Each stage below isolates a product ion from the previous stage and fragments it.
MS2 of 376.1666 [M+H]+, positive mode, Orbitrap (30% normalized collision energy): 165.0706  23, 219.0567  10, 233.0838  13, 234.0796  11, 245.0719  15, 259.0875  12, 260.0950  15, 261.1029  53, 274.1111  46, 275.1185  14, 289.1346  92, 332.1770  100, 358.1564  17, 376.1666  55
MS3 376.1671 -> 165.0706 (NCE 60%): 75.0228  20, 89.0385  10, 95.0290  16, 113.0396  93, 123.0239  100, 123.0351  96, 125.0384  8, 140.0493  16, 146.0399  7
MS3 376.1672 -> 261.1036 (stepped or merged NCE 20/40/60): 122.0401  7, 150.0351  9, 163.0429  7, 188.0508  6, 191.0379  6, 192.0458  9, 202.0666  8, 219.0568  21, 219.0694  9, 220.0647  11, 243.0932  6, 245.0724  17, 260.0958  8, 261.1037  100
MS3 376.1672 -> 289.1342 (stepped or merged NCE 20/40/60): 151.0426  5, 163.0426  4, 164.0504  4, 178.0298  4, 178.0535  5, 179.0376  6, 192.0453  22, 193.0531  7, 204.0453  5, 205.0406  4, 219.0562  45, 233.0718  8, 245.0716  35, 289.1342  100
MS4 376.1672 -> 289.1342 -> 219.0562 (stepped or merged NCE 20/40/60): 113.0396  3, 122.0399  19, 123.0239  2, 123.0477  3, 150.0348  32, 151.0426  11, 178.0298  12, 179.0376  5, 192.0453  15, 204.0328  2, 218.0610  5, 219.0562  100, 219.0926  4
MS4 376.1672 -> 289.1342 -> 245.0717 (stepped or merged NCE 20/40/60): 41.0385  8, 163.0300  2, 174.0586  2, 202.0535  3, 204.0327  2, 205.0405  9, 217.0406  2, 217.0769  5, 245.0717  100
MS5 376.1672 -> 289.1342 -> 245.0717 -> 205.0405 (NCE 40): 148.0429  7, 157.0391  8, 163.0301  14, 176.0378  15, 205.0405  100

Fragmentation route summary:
C19H23FN3O4+ -(C5H9NO2)-> C14H14FN2O2+
C19H23FN3O4+ -(C3H5NO2)-> C16H18FN2O2+ -(C5H10)-> C11H8FN2O2+
C19H23FN3O4+ -(C3H5NO2)-> C16H18FN2O2+ -(C3H8)-> C13H10FN2O2+ -(C3H4)-> C10H6FN2O2+
Question: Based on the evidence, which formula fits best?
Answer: C19H22FN3O4
Question: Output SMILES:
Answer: COc1c(N2CCNC(C)C2)c(F)cc2c(=O)c(C(=O)O)cn(C3CC3)c12
Question: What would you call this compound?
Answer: Gatifloxacin
